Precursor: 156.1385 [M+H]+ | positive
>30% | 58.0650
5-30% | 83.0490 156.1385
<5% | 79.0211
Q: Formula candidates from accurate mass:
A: C9H17NO (+1.3 ppm)
Q: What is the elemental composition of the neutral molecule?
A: C9H17NO
Q: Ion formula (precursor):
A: C9H18NO+
Q: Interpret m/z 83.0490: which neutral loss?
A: C4H11N
Q: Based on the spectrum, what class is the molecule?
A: Piperidinones
Q: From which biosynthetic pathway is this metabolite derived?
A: Alkaloids / Lysine alkaloids / Piperidine alkaloids
Q: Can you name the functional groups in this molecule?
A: ketone, secondary amine
Q: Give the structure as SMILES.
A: CC1(C)CC(=O)CC(C)(C)N1
Q: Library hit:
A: Triacetonamine
Q: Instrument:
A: Orbitrap ID-X
Q: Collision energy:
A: 20% (normalized)
